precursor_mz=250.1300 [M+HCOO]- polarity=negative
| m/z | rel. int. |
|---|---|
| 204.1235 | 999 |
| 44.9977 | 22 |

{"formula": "C9H19NO4", "fragments": "204.1235 C9H18NO4-", "neutral_losses": "CH2O2 (formic acid from the adduct) to 204.1235", "class": "Fatty amides", "smiles": "CC(C)(CO)C(O)C(=O)NCCCO", "instrument": "Orbitrap ID-X", "collision_energy": "NCE 15%"}
